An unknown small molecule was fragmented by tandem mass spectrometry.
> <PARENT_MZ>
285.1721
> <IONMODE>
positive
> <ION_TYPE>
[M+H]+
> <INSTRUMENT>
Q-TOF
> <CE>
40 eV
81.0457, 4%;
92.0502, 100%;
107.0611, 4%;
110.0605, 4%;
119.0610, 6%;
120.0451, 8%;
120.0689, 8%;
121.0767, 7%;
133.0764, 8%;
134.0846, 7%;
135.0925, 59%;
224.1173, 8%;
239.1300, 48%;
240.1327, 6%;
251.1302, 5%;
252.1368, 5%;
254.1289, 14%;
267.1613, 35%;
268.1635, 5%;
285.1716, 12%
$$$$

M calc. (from [M+H]+): 285.1721 - 1.0073 = 284.1648 Da
Even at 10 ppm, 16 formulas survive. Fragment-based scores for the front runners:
C13H21FN4O2 -0.1 ppm, 88%
C14H25N2O2P -1.9 ppm, 89%
C16H20N4O +3.9 ppm, 93%
C13H24N4OS -7.9 ppm, 63%
C9H17FN10 +9.3 ppm, 80%
Most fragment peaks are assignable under C16H20N4O, so it is kept (+3.9 ppm, RDBE 9).
Which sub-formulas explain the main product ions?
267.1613 C16H19N4+, loss of water (H2O)
254.1289 C15H16N3O+, loss of methylamine (CH5N)
239.1300 C14H15N4+, loss of C2H6O
135.0925 C8H11N2+, loss of C8H10N2O
92.0502 C6H6N+, loss of C10H15N3O
Cleavage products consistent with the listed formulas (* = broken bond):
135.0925 *CC1CCn2ccnc2C1
92.0502 *c1ncccc1C
Confirmed: C1c2nccn2CCC1CN(C)C(=O)c1ncccc1C (C16H20N4O).
